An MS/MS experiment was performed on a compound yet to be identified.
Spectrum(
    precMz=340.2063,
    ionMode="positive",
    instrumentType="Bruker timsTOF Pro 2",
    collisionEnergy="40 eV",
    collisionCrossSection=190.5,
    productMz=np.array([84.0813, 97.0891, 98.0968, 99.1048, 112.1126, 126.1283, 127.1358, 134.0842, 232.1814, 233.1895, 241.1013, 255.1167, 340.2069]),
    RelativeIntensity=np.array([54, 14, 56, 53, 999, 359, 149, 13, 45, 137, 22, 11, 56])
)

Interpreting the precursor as [M+H]+ gives M = 340.2063 - 1.0073, i.e. 339.1990 Da.
Within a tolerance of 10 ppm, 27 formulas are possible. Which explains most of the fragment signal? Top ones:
C12H24F3N7O -1.2 ppm, 98%
C15H23F2N7 +2.1 ppm, 99%
C17H29N3O2S +2.9 ppm, 99%
C14H25N7O3 -8.4 ppm, 98%
Equal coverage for C17H29N3O2S and C15H23F2N7 in the MS/MS; the formula we report is C17H29N3O2S (+2.9 ppm, RDBE 5).
What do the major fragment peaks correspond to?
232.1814 C14H22N3+, loss of C3H8O2S
127.1358 C8H17N+, loss of C9H13N2O2S
126.1283 C8H16N+, loss of C9H14N2O2S
112.1126 C7H14N+, loss of C10H16N2O2S
99.1048 C6H13N+, loss of C11H17N2O2S
98.0968 C6H12N+, loss of C11H18N2O2S
84.0813 C5H10N+, loss of C12H20N2O2S; tetrahydropyridinium (piperidine type)
The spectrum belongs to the C17H29N3O2S compound C1(C)CN(CC)CCC1Nc1ccc(NS(=O)(=O)CCC)cc1.
